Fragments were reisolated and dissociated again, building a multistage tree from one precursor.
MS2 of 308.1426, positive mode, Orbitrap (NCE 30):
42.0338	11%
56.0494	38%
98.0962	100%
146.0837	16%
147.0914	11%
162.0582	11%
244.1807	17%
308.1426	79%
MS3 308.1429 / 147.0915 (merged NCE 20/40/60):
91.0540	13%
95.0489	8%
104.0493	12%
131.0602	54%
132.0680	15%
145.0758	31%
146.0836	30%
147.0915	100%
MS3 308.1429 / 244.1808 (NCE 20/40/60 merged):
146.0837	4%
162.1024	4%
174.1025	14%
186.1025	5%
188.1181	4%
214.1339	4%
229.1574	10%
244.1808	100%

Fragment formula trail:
C15H22N3O2S+, minus C6H11NO2S gives C9H11N2+
Anyone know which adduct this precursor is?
[M+H]+
Determine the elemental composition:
C15H21N3O2S
Which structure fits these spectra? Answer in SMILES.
C1(C)CCN(S(=O)(=O)n2cnc3cc(C)c(C)cc32)CC1
